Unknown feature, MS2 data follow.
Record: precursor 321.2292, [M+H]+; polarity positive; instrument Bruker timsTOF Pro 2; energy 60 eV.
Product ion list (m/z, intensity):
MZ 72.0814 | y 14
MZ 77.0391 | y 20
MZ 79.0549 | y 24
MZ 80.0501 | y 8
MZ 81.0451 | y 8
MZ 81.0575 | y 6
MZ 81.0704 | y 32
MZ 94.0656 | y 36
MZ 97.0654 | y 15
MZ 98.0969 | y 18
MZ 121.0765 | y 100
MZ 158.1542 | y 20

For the [M+H]+ case the neutral comes to 321.2292 - 1.0073 = 320.2219 Da.
Only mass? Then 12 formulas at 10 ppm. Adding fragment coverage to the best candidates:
C10H28N10S 0.0 ppm, 48%
C17H28N4O2 +2.2 ppm, 100%
C10H25FN10O +7.0 ppm, 60%
Best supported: C17H28N4O2, mass error +2.2 ppm, RDBE 6.
The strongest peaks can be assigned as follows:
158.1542 C9H20NO+, loss of C8H9N3O
121.0765 C7H9N2+, loss of C10H20N2O2
98.0969 C6H12N+, loss of C11H17N3O2
97.0654 C6H9O+, loss of C11H20N4O
94.0656 C6H8N+, loss of C11H21N3O2
81.0704 C6H9+, loss of C11H20N4O2
81.0451 C4H5N2+, loss of C13H24N2O2
79.0549 C6H7+, loss of C11H22N4O2
72.0814 C4H10N+, loss of C13H19N3O2
Matched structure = 1-[(oxan-2-yl)methyl]-1-propyl-3-(4,5,6,7-tetrahydro-1H-indazol-7-yl)urea, C17H28N4O2, CCCN(CC1CCCCO1)C(=O)NC1CCCc2cn[nH]c21
